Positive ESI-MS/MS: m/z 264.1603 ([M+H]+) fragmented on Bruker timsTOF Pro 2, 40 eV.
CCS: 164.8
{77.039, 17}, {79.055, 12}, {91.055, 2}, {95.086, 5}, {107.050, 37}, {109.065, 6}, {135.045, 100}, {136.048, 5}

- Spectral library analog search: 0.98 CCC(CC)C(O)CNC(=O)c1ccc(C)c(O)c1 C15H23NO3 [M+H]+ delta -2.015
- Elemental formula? C15H21NO3
- SMILES: Cc1ccc(C(=O)NCC(O)C2CCCC2)cc1O
